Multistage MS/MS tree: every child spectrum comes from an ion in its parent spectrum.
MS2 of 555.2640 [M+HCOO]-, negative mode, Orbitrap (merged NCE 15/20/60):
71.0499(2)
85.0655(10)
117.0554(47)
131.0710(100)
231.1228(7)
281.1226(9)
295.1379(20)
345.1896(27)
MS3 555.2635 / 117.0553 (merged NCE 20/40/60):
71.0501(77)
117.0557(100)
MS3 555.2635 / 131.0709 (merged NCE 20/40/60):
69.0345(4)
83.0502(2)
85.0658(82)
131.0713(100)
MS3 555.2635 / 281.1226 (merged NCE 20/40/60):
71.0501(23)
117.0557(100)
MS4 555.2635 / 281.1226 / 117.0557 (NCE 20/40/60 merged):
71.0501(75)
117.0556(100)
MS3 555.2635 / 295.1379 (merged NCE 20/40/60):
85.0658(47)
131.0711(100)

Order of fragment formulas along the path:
C24H43O14-, minus C19H34O11 gives C5H9O3-
C24H43O14-, minus C18H32O11 gives C6H11O3-
C24H43O14-, minus C13H22O6 gives C11H21O8-, minus C6H12O5 gives C5H9O3-
C24H43O14-, minus C12H20O6 gives C12H23O8-
1. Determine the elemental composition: C23H42O12
2. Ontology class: Organic acids and derivatives > Peptidomimetics > Depsipeptides
3. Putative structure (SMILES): CCC(C)C(O)C(=O)OC(C(=O)OC(C(=O)OCC(O)C(O)C(O)C(O)CO)C(C)CC)C(C)C
